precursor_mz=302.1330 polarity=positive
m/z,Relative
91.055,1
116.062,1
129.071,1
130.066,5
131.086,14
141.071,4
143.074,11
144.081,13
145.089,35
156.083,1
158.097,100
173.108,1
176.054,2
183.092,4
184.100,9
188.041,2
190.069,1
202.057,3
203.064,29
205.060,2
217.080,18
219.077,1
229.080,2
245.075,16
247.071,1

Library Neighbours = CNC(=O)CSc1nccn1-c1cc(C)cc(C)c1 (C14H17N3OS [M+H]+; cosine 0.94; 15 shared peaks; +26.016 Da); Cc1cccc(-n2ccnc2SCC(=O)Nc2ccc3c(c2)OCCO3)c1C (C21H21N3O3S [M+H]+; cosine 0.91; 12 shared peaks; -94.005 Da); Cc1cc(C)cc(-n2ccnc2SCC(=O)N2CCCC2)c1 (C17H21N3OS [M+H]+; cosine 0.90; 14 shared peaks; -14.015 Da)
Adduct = [M+H]+
Neutral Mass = 301.1249
Candidate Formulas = C16H19N3OS (+2.8 ppm), C18H17F2NO (-7.0 ppm), C12H25ClFNO2S (-7.1 ppm), C7H18F2N7O2P (+9.8 ppm); 32 CHNOPSFCl formulas within 10 ppm
Formula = C16H19N3OS
Groups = amide; thioether; benzene ring; imidazole
Smiles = c1c(C)cc(-n2ccnc2SCC(=O)NC2CC2)cc1C
Instrument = Bruker timsTOF Pro 2
Collision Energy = 40 eV
Ccs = 176.8
